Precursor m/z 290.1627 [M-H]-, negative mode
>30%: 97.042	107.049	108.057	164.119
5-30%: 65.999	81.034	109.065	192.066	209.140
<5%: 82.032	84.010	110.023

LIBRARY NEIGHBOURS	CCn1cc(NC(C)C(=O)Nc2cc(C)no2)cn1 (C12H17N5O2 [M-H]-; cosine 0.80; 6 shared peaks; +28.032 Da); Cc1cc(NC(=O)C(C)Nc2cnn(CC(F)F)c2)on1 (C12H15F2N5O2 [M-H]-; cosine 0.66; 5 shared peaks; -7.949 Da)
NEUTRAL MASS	291.1695
CANDIDATE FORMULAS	C14H21N5O2 (+1.6 ppm), C12H26N3O3P (-4.1 ppm), C9H22ClN9 (+4.5 ppm); 9 CHNOPSFCl formulas within 10 ppm
FORMULA	C14H21N5O2
PRECURSOR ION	C14H20N5O2-
RDBE	7
GROUPS	amide, pyrazole
SMILES	Cc1cc(NC(=O)C(C)Nc2cnn(C(C)(C)C)c2)on1
INSTRUMENT	Bruker timsTOF Pro 2
COLLISION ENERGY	40 eV
CCS	177.1
